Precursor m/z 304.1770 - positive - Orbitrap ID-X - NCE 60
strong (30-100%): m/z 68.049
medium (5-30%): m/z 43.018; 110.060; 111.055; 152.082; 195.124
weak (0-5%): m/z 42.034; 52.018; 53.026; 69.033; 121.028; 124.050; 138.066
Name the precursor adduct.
[M+H]+
Formula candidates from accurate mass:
C15H21N5O2 (+0.7 ppm), C12H22FN5O3 (-3.1 ppm), C10H21F4N5O (+4.9 ppm); 9 CHNOPSFCl formulas within 5 ppm
Formula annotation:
C15H21N5O2
Which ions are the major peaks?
195.124 C9H15N4O+, 152.082 C7H10N3O+, 111.055 C5H7N2O+, 110.060 C6H8NO+, 68.049 C4H6N+
Determine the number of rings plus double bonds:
8
Functional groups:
methoxy, tertiary amine, piperazine, pyrimidine
Known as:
4-{4-[(3,5-dimethyl-1,2-oxazol-4-yl)methyl]piperazin-1-yl}-6-methoxypyrimidine
Assigned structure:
COc1cc(N2CCN(Cc3c(C)noc3C)CC2)ncn1
